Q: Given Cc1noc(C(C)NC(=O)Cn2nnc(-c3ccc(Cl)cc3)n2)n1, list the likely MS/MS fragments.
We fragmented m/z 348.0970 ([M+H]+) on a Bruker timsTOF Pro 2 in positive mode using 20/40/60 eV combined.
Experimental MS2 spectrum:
111.056;100% (C5H7N2O+)
138.011;63%
138.067;26% (C6H8N3O+)
165.020;19% (C9HN4+)
180.032;16%
183.032;18%
209.036;46%
236.060;19%
292.096;18%
320.093;27%
CCS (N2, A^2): 181.9
